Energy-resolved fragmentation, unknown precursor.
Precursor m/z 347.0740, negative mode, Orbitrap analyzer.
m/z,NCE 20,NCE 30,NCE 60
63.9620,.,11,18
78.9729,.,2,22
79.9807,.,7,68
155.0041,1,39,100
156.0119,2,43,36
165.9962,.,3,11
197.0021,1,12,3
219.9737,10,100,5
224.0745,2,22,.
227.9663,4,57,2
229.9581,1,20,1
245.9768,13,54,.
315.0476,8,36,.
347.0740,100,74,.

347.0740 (C13H19N2O5S2-) rules the low-energy spectrum, and 155.0041 (C6H5NO2S-) rules the high-energy one.
Which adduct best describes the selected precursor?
[M-H]-
Main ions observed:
315.0476 C12H15N2O4S2-, 245.9768 C7H6N2O4S2-, 229.9581 C7H4NO4S2-, 227.9663 C7H4N2O3S2-, 224.0745 C11H14NO2S-, 219.9737 C6H6NO4S2-, 165.9962 C7H4NO2S-, 156.0119 C6H6NO2S-
What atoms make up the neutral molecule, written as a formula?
C13H20N2O5S2
Predicted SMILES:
C1(OC)CC(NS(=O)(=O)c2cccc(S(N)(=O)=O)c2)C1(C)C
